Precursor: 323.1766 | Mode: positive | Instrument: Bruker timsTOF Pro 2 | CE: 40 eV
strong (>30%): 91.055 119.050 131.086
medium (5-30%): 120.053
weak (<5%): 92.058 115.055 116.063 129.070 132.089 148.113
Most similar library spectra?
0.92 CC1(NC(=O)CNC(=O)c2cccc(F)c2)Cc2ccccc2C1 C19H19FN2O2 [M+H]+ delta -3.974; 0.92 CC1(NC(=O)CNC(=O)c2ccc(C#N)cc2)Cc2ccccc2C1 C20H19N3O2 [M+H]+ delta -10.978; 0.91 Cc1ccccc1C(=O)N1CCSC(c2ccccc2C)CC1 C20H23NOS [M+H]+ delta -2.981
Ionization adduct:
[M+H]+
Elemental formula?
C20H22N2O2
For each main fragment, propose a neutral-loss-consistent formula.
131.086 C10H11+; 129.070 C10H9+; 119.050 C8H7O+; 116.063 C9H8+; 91.055 C7H7+
Motif-indicating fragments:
91.055 = benzyl/tropylium
Sum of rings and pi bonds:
11
What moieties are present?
amide; benzene ring
Propose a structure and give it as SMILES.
Cc1ccccc1C(=O)NCC(=O)N1CC(Cc2ccccc2)C1
